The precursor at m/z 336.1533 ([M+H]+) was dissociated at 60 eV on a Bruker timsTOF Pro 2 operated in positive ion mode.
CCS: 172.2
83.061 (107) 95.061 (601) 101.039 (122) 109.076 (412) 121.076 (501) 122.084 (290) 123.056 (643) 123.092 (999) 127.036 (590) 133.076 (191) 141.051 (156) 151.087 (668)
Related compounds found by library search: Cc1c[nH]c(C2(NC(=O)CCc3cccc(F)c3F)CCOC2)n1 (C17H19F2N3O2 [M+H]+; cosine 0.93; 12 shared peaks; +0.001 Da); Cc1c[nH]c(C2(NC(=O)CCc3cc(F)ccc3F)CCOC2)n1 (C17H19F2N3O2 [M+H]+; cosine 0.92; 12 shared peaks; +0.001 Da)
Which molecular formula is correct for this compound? C17H19F2N3O2
Inferred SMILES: Cc1c[nH]c(C2(NC(=O)CCc3ccc(F)cc3F)CCOC2)n1
Known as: 3-(2,4-difluorophenyl)-N-[3-(4-methyl-1H-imidazol-2-yl)oxolan-3-yl]propanamide
